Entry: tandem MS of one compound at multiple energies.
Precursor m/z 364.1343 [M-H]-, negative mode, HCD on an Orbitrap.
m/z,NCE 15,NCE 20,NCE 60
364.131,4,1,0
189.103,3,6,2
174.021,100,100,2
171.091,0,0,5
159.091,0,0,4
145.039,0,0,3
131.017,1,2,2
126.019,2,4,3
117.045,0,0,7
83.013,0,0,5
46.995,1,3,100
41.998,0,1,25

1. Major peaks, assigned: 46.995 CH3S-, 41.998 CNO-
2. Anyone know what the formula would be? C17H23N3O4S
3. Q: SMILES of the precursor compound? CSCCC(NC(=O)N1c2ccccc2NC(=O)C1C(C)C)C(=O)O
